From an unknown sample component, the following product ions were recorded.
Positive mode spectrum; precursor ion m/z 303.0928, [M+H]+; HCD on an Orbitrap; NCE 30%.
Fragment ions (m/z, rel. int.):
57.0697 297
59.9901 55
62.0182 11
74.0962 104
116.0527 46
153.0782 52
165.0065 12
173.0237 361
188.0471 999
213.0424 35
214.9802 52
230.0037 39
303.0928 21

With [M+H]+ as the ion type, we get M = 303.0928 - 1.0073 = 302.0855.
27 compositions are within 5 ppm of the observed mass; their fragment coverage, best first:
C13H19ClN2O2S -0.2 ppm, 99%
C12H19N2O3PS +0.4 ppm, 99%
C9H20FN2O4PS -3.4 ppm, 93%
Equal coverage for C13H19ClN2O2S and C12H19N2O3PS in the MS/MS; the formula we report is C13H19ClN2O2S (-0.2 ppm, RDBE 5).
Product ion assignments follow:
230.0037 C9H9ClNO2S+, loss of C4H11N
214.9802 C8H6ClNO2S+, loss of C5H14N
188.0471 C8H11ClNO2+, loss of C5H9NS
173.0237 C7H8ClNO2+, loss of C6H12NS
116.0527 C5H10NS+, loss of C8H10ClNO2
74.0962 C4H12N+, loss of C9H8ClNO2S
59.9901 CH2NS+, loss of C12H18ClNO2
57.0697 C4H9+, loss of C9H11ClN2O2S; butyl cation
Assign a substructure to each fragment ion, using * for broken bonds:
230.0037 *C(=S)Nc1cc(OC)c(Cl)cc1OC
188.0471 *Nc1cc(OC)c(Cl)cc1OC
116.0527 *C(=S)NCC(C)C
74.0962 *NCC(C)C
The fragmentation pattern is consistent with COc1cc(NC(=S)NCC(C)C)c(OC)cc1Cl, formula C13H19ClN2O2S.
